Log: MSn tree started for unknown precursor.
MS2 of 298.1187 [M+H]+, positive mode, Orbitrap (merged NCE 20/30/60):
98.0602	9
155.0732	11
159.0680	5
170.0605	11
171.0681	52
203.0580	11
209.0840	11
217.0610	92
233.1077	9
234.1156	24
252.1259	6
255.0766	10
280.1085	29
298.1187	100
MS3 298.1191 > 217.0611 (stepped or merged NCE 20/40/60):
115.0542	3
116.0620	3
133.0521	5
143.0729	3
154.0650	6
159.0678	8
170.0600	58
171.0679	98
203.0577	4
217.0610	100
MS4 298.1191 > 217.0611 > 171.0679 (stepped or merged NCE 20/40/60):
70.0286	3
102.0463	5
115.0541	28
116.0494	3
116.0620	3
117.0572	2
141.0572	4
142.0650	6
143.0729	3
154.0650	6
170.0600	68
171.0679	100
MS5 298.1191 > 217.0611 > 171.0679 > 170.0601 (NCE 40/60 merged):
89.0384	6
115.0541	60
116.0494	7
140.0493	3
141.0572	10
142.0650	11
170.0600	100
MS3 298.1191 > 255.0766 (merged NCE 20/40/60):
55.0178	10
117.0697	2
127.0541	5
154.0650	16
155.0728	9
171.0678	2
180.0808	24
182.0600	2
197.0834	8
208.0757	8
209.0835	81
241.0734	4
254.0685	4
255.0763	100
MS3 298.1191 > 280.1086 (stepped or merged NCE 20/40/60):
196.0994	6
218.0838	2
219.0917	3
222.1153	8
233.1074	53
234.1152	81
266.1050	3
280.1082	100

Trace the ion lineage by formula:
C16H16N3O3+ -(C2H5N)-> C14H11N2O3+
C16H16N3O3+ -(H2O)-> C16H14N3O2+
Q: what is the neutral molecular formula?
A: C16H15N3O3
Q: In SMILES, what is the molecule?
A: CN(C)C=CC(=O)c1ccnc(-c2ccc([N+](=O)[O-])cc2)c1
